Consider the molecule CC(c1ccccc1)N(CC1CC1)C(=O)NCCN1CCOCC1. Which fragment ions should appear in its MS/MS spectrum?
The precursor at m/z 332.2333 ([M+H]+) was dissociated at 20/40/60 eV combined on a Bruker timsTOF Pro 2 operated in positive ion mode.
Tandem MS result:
77.039:9[C6H5+] 79.054:9[C6H7+] 87.055:23[C3H7N2O+] 99.056:10[C4H7N2O+] 103.055:9[C8H7+] 105.070:95[C8H9+] 114.092:21[C6H12NO+] 141.103:31[C7H13N2O+] 157.098:100[C7H13N2O2+] 176.144:29[C12H18N+] 245.165:17[C15H21N2O+] 332.234:43[C19H30N3O2+]
Collision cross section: 181.2
